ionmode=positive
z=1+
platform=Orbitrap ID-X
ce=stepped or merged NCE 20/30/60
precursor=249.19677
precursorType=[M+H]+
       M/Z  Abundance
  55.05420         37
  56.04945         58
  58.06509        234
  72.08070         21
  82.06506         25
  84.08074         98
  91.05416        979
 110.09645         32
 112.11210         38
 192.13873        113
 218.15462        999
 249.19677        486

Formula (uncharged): C15H24N2O
Write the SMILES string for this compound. CNCCN1CCC(OCc2ccccc2)CC1
